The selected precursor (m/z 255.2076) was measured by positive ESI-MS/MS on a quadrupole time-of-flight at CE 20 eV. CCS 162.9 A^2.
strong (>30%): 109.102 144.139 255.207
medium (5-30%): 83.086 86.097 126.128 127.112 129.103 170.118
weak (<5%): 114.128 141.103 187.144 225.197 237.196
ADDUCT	[M+H]+
PRECURSOR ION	C14H27N2O2+
FORMULA	C14H26N2O2
RDBE	3
GROUPS	urea
NAME	3-[(2-methylcyclopropyl)methyl]-1-{[(2R,3R)-2-(propan-2-yl)oxolan-3-yl]methyl}urea
SMILES	CC(C)C1OCCC1CNC(=O)NCC1CC1C
